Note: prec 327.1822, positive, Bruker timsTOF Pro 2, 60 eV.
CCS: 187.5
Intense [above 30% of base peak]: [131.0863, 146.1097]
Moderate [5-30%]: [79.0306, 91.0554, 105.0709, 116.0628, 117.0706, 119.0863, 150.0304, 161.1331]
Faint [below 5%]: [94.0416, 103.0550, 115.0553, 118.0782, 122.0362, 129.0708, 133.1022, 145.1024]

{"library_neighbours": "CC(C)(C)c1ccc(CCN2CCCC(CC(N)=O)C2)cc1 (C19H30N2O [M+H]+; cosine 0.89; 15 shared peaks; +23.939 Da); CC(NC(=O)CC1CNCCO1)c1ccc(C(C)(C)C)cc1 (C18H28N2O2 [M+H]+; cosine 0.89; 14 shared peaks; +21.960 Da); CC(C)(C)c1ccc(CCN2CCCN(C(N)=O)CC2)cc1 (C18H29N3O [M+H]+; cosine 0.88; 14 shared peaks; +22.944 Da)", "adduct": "[M+H]+", "neutral_mass": "326.1743", "formula": "C18H22N4O2", "groups": "amide, benzene ring", "smiles": "CC(NC(=O)c1nccnc1C(N)=O)c1ccc(C(C)(C)C)cc1"}
